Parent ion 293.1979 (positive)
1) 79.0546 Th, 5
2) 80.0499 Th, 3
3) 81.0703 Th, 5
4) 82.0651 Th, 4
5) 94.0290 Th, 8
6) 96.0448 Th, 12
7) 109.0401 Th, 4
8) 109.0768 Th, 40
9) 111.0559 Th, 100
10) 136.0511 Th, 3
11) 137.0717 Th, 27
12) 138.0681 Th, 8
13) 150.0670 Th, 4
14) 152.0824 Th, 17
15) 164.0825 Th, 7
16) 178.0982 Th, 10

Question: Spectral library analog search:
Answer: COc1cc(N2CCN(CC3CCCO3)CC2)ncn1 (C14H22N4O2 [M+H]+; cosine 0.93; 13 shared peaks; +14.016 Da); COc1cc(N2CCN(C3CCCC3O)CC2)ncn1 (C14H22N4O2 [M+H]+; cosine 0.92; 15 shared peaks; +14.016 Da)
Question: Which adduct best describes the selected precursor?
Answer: [M+H]+
Question: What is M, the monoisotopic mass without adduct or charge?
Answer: 292.1899
Question: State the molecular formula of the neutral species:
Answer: C15H24N4O2
Question: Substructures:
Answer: methoxy, tertiary amine, piperazine, pyrimidine
Question: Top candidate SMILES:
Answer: COc1cc(N2CCN(CC3CCCCO3)CC2)ncn1
Question: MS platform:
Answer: Bruker timsTOF Pro 2
Question: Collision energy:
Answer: 60 eV
Question: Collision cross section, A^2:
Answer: 174.5
